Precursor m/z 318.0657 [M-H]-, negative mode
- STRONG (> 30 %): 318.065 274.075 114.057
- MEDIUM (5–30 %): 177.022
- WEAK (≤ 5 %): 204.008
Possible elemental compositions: C15H14ClN3O3 (+1.9 ppm), C11H7F2N9O (-3.7 ppm), C11H12F3N5OS (+4.7 ppm), C8H11ClFN9O2 (+6.7 ppm), C10H16F3NO5S (+8.9 ppm); 68 CHNOPSFCl formulas within 10 ppm
Elemental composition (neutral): C15H14ClN3O3
Interpreted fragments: 274.075 C14H13ClN3O-; 177.022 C9H6ClN2-; 114.057 C5H8NO2-
Structure, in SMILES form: O=C(O)C1CCN(C(=O)c2c[nH]nc2-c2cccc(Cl)c2)C1
Which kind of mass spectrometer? Bruker timsTOF Pro 2
CE: stepped 20/40/60 eV
Collision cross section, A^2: 181.7
